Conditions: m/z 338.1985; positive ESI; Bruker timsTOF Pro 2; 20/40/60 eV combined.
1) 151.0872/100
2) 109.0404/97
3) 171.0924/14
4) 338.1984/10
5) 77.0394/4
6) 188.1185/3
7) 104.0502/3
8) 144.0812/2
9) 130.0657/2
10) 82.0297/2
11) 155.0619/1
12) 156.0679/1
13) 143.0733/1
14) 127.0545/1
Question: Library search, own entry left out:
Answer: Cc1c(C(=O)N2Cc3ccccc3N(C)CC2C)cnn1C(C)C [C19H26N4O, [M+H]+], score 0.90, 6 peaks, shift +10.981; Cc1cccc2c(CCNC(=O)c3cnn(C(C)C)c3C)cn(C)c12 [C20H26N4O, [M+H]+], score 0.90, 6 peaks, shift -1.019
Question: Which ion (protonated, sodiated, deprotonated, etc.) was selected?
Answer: [M+H]+
Question: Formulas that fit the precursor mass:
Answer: C18H28ClN3O (-2.6 ppm), C19H23N5O (+2.9 ppm), C14H23F4N5 (+6.7 ppm); 22 CHNOPSFCl formulas within 10 ppm
Question: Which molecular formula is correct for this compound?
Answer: C19H23N5O
Question: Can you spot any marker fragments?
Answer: 77.0394 = phenyl
Question: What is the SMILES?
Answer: Cc1c(C(=O)NCCc2cnn(-c3ccccc3)c2)cnn1C(C)C
